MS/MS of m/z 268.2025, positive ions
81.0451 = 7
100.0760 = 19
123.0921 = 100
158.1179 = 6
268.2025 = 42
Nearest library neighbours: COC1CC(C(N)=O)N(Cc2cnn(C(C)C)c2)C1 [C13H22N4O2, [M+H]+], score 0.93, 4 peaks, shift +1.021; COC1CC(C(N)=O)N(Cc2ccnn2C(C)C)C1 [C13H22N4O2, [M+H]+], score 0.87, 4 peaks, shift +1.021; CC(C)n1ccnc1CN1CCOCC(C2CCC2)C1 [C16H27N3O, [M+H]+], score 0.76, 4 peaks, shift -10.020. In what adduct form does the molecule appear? [M+H]+. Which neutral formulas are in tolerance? C14H25N3O2 (+2.0 ppm), C9H26ClN7 (+5.2 ppm), C7H22FN9O (+7.8 ppm); 5 CHNOPSFCl formulas within 10 ppm. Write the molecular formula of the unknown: C14H25N3O2. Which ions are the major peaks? 158.1179 C8H16NO2+; 123.0921 C7H11N2+; 100.0760 C5H10NO+; 81.0451 C4H5N2+. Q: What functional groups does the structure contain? methoxy, tertiary amine, morpholine, imidazole. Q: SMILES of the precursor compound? COCCC1COCCN1Cc1nccn1C(C)C. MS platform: Bruker timsTOF Pro 2. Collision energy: 20 eV. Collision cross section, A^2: 161.2.
